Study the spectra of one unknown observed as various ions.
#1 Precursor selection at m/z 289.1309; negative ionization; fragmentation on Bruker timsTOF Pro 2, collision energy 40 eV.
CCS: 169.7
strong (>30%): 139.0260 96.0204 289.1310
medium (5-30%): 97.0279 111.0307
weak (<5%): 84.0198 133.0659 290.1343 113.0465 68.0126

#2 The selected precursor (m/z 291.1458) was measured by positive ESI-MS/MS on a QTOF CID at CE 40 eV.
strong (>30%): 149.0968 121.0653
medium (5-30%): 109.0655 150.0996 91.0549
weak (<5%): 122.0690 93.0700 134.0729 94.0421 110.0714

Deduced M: 290.1382 from 289.1309 as [M-H]-, 290.1385 from 291.1458 as [M+H]+.
FORMULA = C14H18N4O3
FRAGMENTS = from the [M-H]- precursor, 139.0260 C4H3N4O2-, 111.0307 C3H3N4O-, 96.0204 C3H2N3O-, 84.0198 C2H2N3O-
SMILES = COc1ccc(C(C)(C)C(=O)NCc2n[nH]c(=O)[nH]2)cc1
